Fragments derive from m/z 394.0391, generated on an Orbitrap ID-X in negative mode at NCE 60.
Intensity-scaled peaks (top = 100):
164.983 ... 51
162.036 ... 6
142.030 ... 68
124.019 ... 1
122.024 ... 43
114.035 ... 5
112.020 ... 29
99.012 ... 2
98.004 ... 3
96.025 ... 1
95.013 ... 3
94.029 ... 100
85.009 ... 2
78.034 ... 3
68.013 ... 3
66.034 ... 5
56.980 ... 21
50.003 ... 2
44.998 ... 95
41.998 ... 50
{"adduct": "[M+HCOO]-", "formula": "C14H14F3NO2S2", "smiles": "O=C(CCC(F)(F)F)NCC(O)c1ccc(-c2ccsc2)s1"}
